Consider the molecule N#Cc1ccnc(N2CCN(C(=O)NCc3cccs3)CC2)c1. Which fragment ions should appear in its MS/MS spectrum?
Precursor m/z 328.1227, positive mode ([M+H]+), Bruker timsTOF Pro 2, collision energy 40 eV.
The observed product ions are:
97.0110:100 146.0716:67 172.0874:19 173.0838:18 215.0942:14 189.1135:6 144.0559:2 103.0296:2
